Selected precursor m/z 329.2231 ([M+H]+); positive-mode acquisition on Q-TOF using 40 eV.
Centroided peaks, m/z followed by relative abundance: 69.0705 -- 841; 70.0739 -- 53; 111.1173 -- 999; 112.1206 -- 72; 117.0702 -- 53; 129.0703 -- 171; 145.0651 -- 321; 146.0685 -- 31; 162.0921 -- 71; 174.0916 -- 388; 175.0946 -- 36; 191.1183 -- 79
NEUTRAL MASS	328.2151
PRECURSOR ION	C20H29N2O2+
FRAGMENTS	174.0916 C11H12NO+; 111.1173 C8H15+; 69.0705 C5H9+
FORMULA	C20H28N2O2
RDBE	8
GROUPS	amide; benzene ring; pyrrolidine
SMILES	CC1(C(=O)N2CC(C(N)=O)C(c3ccccc3)C2)CCCCCC1
